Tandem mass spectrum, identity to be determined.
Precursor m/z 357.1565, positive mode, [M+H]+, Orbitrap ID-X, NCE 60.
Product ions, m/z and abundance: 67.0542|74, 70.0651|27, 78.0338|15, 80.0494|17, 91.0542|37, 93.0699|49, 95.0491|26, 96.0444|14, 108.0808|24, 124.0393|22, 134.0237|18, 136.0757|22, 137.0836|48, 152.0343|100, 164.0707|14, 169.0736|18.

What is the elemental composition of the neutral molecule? C18H20N4O4
What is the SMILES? CC(C)c1cc(C(=O)N2CC3CC2C3c2ocnc2C(N)=O)cc(=O)[nH]1
